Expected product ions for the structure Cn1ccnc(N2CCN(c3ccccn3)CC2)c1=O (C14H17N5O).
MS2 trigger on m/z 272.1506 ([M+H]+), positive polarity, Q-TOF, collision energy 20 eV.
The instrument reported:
272.152 999 C14H18N5O+
152.083 582 C7H10N3O+
121.077 357 C7H9N2+
147.093 81 C9H11N2+
229.109 33 C12H13N4O+
